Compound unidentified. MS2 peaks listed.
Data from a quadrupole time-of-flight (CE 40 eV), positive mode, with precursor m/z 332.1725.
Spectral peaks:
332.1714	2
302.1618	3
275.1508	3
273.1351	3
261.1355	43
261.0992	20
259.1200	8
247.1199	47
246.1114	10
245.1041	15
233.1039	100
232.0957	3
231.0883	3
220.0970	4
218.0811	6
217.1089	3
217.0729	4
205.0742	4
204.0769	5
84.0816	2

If [M+H]+ is correct, the neutral compound is 332.1725 - 1.0073 = 331.1652 Da.
Note: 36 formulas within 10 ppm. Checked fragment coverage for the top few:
C16H21N5O3 +2.4 ppm, 99%
C14H23F2N5S +3.0 ppm, 97%
C16H29NO2S2 +3.8 ppm, 97%
C11H22ClN9O +5.0 ppm, 99%
C10H22N9O2P +5.5 ppm, 96%
Coverage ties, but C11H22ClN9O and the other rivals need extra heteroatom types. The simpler C16H21N5O3 is right (+2.4 ppm; RDBE 9).
Reading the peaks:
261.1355 C13H17N4O2+, loss of C3H5NO
261.0992 C12H13N4O3+, loss of C4H9N
247.1199 C12H15N4O2+, loss of C4H7NO
245.1041 C12H13N4O2+, loss of C4H9NO
233.1039 C11H13N4O2+, loss of C5H9NO
Q: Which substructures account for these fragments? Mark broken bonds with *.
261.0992 *C(=O)CN(*)c1nc(N)c2cc(OC)c(OC)cc2n1
247.1199 *C(C)N(*)c1nc(N)c2cc(OC)c(OC)cc2n1
245.1041 *C(C)N(*)c1nc(N)c2cc(OC)c(OC)cc2n1
233.1039 *CN(*)c1nc(N)c2cc(OC)c(OC)cc2n1
Solution: 4-(4-amino-6,7-dimethoxyquinazolin-2-yl)-1,5-dimethylpiperazin-2-one (C16H21N5O3), SMILES COc1cc2nc(N3CC(=O)N(C)CC3C)nc(N)c2cc1OC.
